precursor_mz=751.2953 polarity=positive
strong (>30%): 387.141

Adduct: [2M+Na]+
Neutral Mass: 364.1535
Formula: C20H20N4O3
Rdbe: 13
Instrument: Bruker timsTOF Pro 2
Collision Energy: 40 eV
Ccs: 268.1
